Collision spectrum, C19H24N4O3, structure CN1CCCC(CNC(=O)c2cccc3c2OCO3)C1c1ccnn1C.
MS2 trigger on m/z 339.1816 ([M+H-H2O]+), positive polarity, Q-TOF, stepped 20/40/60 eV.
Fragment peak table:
66.0342 (30, C4H4N+), 91.0546 (190, C7H7+), 93.0451 (999, C5H5N2+), 116.0621 (41), 119.0245 (94), 121.0400 (224), 129.0703 (31), 131.0859 (276), 147.0192 (32), 166.0980 (875, C8H12N3O+), 192.0770 (165), 339.1821 (391, C19H23N4O2+)
CCS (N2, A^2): 185.8
